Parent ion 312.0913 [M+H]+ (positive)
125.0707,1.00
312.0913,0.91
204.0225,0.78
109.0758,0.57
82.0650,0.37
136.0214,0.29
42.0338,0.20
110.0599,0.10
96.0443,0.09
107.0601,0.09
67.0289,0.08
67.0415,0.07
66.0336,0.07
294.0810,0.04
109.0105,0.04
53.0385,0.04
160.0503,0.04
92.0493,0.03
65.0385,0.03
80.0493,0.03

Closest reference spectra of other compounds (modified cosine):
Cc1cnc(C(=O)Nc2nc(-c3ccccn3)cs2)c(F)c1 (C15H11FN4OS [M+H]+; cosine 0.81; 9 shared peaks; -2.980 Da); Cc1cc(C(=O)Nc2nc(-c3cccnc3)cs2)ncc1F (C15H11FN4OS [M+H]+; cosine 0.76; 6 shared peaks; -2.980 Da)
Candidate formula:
C15H13N5OS
Functional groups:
amide, pyridine, thiazole, pyrimidine
Q: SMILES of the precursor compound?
Cc1cc(C)nc(C(=O)Nc2nc(-c3ccccn3)cs2)n1
Instrument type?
Orbitrap ID-X, MSn scans merged into one pseudo-MS2
Energy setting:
NCE 20/40/45/60 merged
